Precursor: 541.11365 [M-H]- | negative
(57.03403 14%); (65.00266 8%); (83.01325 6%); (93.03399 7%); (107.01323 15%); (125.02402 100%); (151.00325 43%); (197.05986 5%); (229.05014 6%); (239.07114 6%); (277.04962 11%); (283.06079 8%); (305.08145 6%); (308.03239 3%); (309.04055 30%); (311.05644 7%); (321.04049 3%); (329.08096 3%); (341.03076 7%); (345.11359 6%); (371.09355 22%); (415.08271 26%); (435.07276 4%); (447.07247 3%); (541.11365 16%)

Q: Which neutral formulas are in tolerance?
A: C20H20F2N6O10 (+0.1 ppm), C30H22O10 (-0.7 ppm), C17H20FN10O8P (+4.1 ppm), C22H23ClN10OS2 (+4.2 ppm), C15H31N2O15PS (+4.9 ppm); 356 CHNOPSFCl formulas within 5 ppm
Q: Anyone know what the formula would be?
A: C30H22O10
Q: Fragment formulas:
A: 309.04055 C17H9O6-, 151.00325 C7H3O4-, 125.02402 C6H5O3-
Q: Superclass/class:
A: Flavonoids / Biflavonoids and polyflavonoids
Q: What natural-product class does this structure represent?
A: Shikimates and Phenylpropanoids / Flavonoids / Flavanones
Q: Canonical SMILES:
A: O=C1c2c(O)cc(O)cc2OC(c2ccc(O)cc2)C1C1C(=O)c2c(O)cc(O)cc2OC1c1ccc(O)cc1
Q: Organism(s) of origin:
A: Stellera chamaejasme, Wikstroemia sikokiana, Diphysa robinioides, Diphysa americana, among others
Q: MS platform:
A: Orbitrap ID-X
Q: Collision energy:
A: merged NCE 20/30/60
